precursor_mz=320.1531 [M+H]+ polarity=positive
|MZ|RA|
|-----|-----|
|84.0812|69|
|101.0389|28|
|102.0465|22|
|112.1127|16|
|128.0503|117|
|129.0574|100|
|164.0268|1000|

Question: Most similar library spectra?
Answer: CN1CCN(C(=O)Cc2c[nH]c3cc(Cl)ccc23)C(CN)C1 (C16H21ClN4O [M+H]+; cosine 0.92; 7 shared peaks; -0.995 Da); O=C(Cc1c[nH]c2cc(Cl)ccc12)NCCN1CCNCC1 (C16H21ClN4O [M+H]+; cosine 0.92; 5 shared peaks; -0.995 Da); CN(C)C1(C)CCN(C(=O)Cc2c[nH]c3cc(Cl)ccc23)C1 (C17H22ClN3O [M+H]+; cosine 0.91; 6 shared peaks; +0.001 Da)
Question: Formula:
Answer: C17H22ClN3O
Question: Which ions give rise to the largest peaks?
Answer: 164.0268 C9H7ClN+; 129.0574 C9H7N+; 128.0503 C9H6N+
Question: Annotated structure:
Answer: C1CCC(NC(=O)Cc2c[nH]c3ccc(Cl)cc23)C1N(C)C
Question: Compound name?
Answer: 2-(5-chloro-1H-indol-3-yl)-N-[(1R,2R)-2-(dimethylamino)cyclopentyl]acetamide
Question: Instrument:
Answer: Bruker timsTOF Pro 2
Question: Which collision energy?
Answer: 60 eV
Question: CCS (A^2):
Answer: 174.4
